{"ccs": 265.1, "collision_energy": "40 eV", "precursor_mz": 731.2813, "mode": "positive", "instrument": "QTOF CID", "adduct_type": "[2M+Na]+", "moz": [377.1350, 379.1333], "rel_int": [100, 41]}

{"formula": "C16H23ClN4O3", "fragments": "377.1350 C16H23ClN4NaO3+"}
